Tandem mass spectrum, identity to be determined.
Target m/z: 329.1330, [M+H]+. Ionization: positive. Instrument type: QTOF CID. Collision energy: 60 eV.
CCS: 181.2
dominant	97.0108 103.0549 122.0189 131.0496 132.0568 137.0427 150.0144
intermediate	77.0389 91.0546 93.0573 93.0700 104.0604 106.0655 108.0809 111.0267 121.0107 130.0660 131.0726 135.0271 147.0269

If [M+H]+ is correct, the neutral compound is 329.1330 - 1.0073 = 328.1257 Da.
For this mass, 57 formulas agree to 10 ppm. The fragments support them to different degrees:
C15H21FN2O3S +0.1 ppm, 96%
C18H20N2O2S +3.6 ppm, 96%
C13H21ClN6S +6.2 ppm, 96%
C15H24N2O2S2 -6.7 ppm, 96%
Explained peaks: C18H20N2O2S ties C13H21ClN6S. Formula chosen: C18H20N2O2S (+3.6 ppm, RDBE 10).
Fragment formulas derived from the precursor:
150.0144 C8H6OS+, loss of C10H15N2O
137.0427 C8H9S+, loss of C10H12N2O2
132.0568 C9H8O+, loss of C9H13N2OS
131.0496 C9H7O+, loss of C9H14N2OS
122.0189 C7H6S+, loss of C11H15N2O2
103.0549 C8H7+, loss of C10H14N2O2S
97.0108 C5H5S+, loss of C13H16N2O2
It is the C18H20N2O2S compound drawn as CNC(=O)c1cccc(NC(=O)C2CC2c2ccc(C)s2)c1C.
